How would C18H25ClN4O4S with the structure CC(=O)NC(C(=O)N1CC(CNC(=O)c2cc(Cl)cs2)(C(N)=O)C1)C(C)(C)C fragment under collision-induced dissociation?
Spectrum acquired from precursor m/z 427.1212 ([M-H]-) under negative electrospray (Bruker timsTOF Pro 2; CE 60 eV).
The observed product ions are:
mz,intensity,formula
81.0464,22,C4H5N2-
83.0252,10,C3H3N2O-
97.0415,12,C4H5N2O-
98.0249,12,C4H4NO2-
99.0560,6,C4H7N2O-
116.9567,100,C4H2ClS-
125.0357,4,C5H5N2O2-
126.0419,7,
126.0918,7,C7H12NO-
129.1027,24,C6H13N2O-
143.1187,6,C7H15N2O-
154.0616,4,C6H8N3O2-
154.0864,8,C8H12NO2-
169.1340,5,C9H17N2O-
183.1142,45,C9H15N2O2-
194.1285,6,C10H16N3O-
Collision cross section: 204.0
